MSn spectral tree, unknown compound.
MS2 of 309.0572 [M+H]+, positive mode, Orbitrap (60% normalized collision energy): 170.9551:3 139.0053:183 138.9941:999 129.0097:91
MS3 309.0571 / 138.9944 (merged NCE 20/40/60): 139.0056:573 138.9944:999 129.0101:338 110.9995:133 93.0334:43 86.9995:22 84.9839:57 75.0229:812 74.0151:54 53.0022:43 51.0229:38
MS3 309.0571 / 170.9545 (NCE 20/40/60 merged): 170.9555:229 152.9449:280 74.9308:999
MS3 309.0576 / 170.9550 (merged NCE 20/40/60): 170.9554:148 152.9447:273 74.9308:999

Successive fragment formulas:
C13H14ClN4OS+, minus C6H10N4S gives C7H4ClO+
Molecular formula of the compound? C13H13ClN4OS
Structure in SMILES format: c1cc(C(=O)N2CCCn3c(SC)nnc32)ccc1Cl
